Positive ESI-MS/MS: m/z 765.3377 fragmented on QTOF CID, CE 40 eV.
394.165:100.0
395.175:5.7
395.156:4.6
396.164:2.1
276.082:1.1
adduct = [2M+Na]+
formula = C22H21N5O
fragments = 394.165 C22H21N5NaO+
smiles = N#Cc1cnn(-c2ccccc2)c1NC(=O)CN1CCC1Cc1ccccc1
